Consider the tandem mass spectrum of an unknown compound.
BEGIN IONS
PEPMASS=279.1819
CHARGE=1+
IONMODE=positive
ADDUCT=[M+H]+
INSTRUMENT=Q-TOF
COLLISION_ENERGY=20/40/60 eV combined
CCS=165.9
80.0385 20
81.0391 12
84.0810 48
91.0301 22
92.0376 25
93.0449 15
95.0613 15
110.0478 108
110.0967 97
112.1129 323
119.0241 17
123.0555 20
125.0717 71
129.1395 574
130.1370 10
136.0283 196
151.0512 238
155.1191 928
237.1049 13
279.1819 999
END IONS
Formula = C14H22N4O2
Smiles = COc1ncccc1NC(=O)NCC1CCCN(C)C1
